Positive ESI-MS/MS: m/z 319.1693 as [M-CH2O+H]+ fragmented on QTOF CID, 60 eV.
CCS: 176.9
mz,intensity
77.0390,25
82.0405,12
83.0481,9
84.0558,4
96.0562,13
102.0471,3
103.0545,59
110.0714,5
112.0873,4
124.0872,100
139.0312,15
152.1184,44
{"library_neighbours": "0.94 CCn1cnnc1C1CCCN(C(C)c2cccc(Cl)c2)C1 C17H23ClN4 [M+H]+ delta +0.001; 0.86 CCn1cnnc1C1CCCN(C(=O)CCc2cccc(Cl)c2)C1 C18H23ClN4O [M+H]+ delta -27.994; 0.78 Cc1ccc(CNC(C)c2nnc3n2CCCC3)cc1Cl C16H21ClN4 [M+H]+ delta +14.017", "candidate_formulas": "C16H24N6OS (-1.8 ppm), C11H24F4N6S (+1.9 ppm), C13H25ClF4N4 (+6.3 ppm), C15H29ClN4OS (-7.1 ppm); 51 CHNOPSFCl formulas within 10 ppm", "formula": "C16H24N6OS", "smiles": "Cn1cnnc1C1CCN(C(=O)Nc2ncc(C(C)(C)C)s2)CC1"}
